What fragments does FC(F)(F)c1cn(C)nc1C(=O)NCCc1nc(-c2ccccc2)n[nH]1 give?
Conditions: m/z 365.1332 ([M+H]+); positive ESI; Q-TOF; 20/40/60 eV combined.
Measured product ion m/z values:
104.0498; 0.11 / 119.0608; 0.06 / 172.0878; 1.00 / 177.0279; 0.24 / 305.1149; 0.09 / 365.1338; 0.60
